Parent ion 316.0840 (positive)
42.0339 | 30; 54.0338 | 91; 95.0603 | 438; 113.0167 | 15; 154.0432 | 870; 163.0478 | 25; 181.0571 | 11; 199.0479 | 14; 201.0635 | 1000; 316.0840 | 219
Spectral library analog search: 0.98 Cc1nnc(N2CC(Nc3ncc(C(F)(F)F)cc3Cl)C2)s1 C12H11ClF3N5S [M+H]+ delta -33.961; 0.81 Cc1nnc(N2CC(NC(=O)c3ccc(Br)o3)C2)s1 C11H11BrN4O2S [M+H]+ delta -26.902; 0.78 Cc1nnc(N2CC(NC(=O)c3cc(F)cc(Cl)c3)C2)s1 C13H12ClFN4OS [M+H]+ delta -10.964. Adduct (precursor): [M+H]+. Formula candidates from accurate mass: C14H10FN5O3 (-0.1 ppm), C12H12F3N5S (+0.5 ppm), C15H14N3O3P (-1.8 ppm), C9H19ClFN5S2 (+4.1 ppm), C11H16F3NO4S (+4.8 ppm); 27 CHNOPSFCl formulas within 5 ppm. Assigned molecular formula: C12H12F3N5S. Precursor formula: C12H13F3N5S+. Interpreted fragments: 201.0635 C9H8F3N2+; 154.0432 C6H8N3S+; 95.0603 C5H7N2+; 54.0338 C3H4N+; 42.0339 C2H4N+. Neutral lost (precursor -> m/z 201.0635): C3H5N3S. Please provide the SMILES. Cc1nnc(N2CC(Nc3ccc(C(F)(F)F)cn3)C2)s1. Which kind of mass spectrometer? Orbitrap ID-X. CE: 30% (normalized).
